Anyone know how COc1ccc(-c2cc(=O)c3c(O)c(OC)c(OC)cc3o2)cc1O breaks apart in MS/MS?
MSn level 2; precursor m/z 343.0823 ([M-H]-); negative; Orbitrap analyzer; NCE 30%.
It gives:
| m/z | rel. int. | ion |
|---|---|---|
| 328.0572 | 100 | C17H12O7- |
| 313.0338 | 30 | C16H9O7- |
| 343.0801 | 5 | C18H15O7- |
| 298.0112 | 2 |  |
